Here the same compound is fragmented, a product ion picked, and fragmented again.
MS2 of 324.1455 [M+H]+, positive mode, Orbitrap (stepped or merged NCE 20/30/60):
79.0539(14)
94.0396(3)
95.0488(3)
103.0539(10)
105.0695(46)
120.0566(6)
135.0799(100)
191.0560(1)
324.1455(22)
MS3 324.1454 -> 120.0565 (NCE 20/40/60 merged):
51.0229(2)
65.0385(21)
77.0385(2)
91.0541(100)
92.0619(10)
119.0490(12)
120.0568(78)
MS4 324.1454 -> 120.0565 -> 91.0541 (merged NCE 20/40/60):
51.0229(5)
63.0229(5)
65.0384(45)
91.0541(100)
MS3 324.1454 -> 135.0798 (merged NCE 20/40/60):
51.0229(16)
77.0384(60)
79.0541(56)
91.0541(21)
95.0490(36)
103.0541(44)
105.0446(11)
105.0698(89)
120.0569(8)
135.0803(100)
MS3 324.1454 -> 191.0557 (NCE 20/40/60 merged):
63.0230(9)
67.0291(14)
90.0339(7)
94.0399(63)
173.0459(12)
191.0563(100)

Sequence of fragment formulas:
C17H18N5O2+ -(C11H12N2O2)-> C6H6N3+
C17H18N5O2+ -(C8H7N5O)-> C9H11O+
1. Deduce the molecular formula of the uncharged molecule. C17H17N5O2
2. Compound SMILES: COc1ccccc1CCNC(=O)c1ccc(-n2cccn2)nn1
